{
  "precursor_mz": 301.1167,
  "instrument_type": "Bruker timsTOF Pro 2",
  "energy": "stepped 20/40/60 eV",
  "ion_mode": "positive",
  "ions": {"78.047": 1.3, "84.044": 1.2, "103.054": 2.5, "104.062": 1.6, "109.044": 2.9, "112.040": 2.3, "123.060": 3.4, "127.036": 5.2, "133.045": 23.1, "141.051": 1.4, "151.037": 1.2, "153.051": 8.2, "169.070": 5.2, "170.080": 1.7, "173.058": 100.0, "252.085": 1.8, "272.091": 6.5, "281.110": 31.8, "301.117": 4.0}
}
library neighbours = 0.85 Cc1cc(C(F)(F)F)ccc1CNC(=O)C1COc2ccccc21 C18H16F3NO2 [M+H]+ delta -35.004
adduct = [M+H]+
formula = C14H15F3N2O2
fragments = 281.110 C14H15F2N2O2+; 173.058 C9H8F3+; 153.051 C9H7F2+
neutral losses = FH (hydrogen fluoride) to 281.110
smiles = Cc1cc(C(F)(F)F)ccc1CNC(=O)C1CNC(=O)C1
